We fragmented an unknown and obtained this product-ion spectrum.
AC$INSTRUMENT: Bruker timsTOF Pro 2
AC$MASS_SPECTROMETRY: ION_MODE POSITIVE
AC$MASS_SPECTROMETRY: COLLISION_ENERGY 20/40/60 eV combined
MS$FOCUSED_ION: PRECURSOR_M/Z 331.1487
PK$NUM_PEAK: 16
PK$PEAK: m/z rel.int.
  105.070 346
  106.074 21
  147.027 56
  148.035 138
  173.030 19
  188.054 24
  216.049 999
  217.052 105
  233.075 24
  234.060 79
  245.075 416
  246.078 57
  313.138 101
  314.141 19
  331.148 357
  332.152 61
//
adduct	[M+H]+
neutral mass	330.1402
precursor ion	C18H23N2O2S+
fragments	245.075 C13H13N2OS+; 216.049 C12H10NOS+; 105.070 C8H9+
formula	C18H22N2O2S
smiles	Cc1ccc(Cc2nc(C(=O)N3CC(C(C)(C)O)C3)cs2)cc1
